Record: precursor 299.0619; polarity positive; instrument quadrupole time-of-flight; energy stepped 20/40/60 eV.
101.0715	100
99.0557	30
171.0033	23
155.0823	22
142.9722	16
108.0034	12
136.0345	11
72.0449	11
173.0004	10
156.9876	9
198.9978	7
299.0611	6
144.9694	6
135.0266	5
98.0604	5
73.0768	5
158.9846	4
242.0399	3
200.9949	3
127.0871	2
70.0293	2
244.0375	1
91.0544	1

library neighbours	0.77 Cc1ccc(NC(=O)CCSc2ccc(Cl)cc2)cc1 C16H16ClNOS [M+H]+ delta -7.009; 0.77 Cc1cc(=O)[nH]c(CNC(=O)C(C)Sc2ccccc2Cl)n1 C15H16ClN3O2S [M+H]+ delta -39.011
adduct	[M+H]+
formula	C13H15ClN2O2S
fragments	171.0033 C8H8ClS+; 101.0715 C4H9N2O+; 99.0557 C4H7N2O+
smiles	c1(Cl)ccccc1SCCC(=O)N1CCNC(=O)C1
